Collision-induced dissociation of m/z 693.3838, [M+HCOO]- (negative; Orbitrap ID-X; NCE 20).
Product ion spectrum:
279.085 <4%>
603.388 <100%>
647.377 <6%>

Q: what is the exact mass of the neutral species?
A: 648.3873
Q: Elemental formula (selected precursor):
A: C37H57O12-
Q: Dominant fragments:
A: 647.377 C36H55O10-; 603.388 C35H55O8-
Q: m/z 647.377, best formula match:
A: C36H55O10-
Q: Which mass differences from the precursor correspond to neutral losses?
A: CH2O2 (formic acid from the adduct) to 647.377
Q: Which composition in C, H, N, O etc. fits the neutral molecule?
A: C36H56O10
Q: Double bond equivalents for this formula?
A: 9
Q: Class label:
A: Prenol lipids / Terpene glycosides
Q: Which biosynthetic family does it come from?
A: Terpenoids > Triterpenoids > Ursane and Taraxastane triterpenoids
Q: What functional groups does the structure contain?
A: carboxylic acid, alcohol, glycoside
Q: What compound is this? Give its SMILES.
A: CC1CCC2(C(=O)O)CCC3(C(=O)O)C(=CCC4C5(C)CCC(OC6OC(CO)C(O)C(O)C6O)C(C)(C)C5CCC43C)C2C1C
Q: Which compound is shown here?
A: Quinovic acid 3-O-beta-D-glucoside
